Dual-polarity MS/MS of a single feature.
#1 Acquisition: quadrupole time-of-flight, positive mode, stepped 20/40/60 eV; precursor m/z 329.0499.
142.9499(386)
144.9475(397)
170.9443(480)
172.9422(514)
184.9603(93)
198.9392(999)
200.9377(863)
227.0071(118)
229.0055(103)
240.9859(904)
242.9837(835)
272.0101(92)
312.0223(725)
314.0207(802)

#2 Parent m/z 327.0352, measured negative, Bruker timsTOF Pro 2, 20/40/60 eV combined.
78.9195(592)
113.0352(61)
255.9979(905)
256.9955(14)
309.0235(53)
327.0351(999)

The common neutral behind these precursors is 328.0426 from 329.0499 as [M+H]+; 328.0425 from 327.0352 as [M-H]-.
What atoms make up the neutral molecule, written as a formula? C13H17BrN2O3
Peak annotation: from the [M+H]+ precursor, 312.0223 C13H15BrNO3+, 240.9859 C10H10BrO2+, 198.9392 C7H4BrO2+, 170.9443 C6H4BrO+, 142.9499 C5H4Br+
Any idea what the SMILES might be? CC(C)Oc1cc(Br)cc(C(=O)NCCC(N)=O)c1
